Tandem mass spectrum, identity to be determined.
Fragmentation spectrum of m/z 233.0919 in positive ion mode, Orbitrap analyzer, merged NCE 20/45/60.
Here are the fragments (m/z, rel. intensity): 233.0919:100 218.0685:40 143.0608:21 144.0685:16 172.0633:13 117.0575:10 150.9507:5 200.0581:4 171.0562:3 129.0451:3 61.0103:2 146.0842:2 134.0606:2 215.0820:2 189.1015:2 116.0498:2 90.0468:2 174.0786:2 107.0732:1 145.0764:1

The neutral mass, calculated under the [M+H]+ assumption, is 233.0919 - 1.0073 = 232.0846 Da.
8 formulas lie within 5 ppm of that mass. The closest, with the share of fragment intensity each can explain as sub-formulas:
C10H14F2N2S +0.2 ppm, 43%
C12H12N2O3 -0.7 ppm, 93%
C8H16F3O2P +2.7 ppm, 47%
C7H13ClN6O +3.0 ppm, 51%
C6H13N6O2P +3.7 ppm, 93%
Fragment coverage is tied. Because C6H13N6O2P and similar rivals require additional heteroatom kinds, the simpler C12H12N2O3 is chosen (-0.7 ppm; RDBE 8).
Which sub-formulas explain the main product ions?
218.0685 C11H10N2O3+, loss of CH3
172.0633 C10H8N2O+, loss of C2H5O2
144.0685 C9H8N2+, loss of C3H5O3
143.0608 C9H7N2+, loss of C3H6O3
117.0575 C8H7N+, loss of C4H6NO3
Which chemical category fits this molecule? Carboxylic acids and derivatives
Conclusion: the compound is O=C(O)c1ccc2c(c1)NC(=O)C1CCCN21, formula C12H12N2O3.
